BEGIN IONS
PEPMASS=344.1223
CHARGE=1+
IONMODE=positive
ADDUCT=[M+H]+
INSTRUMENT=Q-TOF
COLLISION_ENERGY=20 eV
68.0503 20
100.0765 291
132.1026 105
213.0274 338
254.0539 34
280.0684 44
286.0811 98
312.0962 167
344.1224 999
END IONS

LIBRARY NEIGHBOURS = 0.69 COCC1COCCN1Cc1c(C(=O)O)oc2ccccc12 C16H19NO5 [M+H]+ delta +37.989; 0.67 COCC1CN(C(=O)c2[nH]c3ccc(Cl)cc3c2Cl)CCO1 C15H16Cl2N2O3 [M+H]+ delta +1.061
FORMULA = C15H16F3N3O3
RDBE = 8
SMILES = COC1CN(C(=O)c2n[nH]c3ccc(C(F)(F)F)cc23)CC1OC
